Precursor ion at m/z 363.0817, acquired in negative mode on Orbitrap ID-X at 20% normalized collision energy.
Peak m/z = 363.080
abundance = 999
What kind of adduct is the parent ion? [M-H]-. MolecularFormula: C17H17FN2O4S.
